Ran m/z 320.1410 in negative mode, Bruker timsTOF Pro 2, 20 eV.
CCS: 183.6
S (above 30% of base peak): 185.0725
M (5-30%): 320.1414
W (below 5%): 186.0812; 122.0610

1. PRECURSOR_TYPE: [M-H]-
2. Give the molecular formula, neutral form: C19H19N3O2
3. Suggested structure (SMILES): Cc1cc(C(=O)NCc2c(C)cc(C)[nH]c2=O)c2ccccc2n1
